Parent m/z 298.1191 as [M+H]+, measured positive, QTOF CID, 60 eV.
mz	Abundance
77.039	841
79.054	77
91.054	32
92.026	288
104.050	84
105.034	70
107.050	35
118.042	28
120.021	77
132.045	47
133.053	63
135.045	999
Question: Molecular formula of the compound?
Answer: C16H15N3O3
Question: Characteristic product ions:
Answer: 77.039 = phenyl
Question: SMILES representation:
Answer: n1nc(CC(=O)N2CC(C#C)C2)oc1-c1ccccc1OC
